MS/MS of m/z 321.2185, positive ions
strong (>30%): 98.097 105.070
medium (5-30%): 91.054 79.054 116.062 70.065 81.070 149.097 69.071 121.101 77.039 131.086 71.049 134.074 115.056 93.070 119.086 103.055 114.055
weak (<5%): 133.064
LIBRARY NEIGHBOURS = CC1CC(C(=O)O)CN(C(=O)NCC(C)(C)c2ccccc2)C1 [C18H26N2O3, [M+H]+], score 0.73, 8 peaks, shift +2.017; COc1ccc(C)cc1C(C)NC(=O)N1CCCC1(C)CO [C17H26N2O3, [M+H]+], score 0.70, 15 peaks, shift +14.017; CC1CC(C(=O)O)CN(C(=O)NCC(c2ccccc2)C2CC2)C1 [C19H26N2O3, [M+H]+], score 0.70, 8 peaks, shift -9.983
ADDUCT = [M+H]+
FORMULA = C18H28N2O3
FRAGMENTS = 105.070 C8H9+, 98.097 C6H12N+, 91.054 C7H7+
SMILES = COC1CCN(C(=O)NCCc2cc(C)c(O)c(C)c2)C(C)C1
INSTRUMENT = Bruker timsTOF Pro 2
COLLISION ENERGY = 60 eV
CCS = 177.7
